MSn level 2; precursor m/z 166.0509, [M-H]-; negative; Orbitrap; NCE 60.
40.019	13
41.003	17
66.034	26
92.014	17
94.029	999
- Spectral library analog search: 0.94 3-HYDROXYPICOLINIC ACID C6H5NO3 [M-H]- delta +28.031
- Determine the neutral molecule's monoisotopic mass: 167.0582
- MolecularFormula: C8H9NO3
- Major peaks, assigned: 94.029 C5H4NO-
- 2D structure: O=C(O)CCn1ccccc1=O
- Compound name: 3-(2-oxopyridin-1(2H)-yl)propanoic acid
